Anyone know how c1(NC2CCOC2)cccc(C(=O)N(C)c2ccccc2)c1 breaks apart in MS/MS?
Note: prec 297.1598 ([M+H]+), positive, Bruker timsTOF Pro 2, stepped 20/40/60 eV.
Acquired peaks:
{"data": [[297.1605,100],[269.1292,14],[227.1186,29],[190.0872,41],[162.0922,9],[144.0450,7],[134.0607,33],[132.0817,6],[120.0452,13],[106.0658,21],[92.0502,9],[77.0397,6]]}
Collision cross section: 168.3
